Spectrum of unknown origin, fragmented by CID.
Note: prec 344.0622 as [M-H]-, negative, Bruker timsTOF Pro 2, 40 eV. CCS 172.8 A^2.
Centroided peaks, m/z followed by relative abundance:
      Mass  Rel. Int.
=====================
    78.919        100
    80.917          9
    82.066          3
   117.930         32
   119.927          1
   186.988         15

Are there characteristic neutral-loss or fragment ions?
78.919 = bromide
State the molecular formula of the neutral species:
C13H20BrN3O3
Detected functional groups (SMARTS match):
carboxylic acid, amide, pyrazole, aryl bromide
Which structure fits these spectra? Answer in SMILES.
CC(C)c1n[nH]c(C(=O)NC(C(=O)O)C(C)CC)c1Br
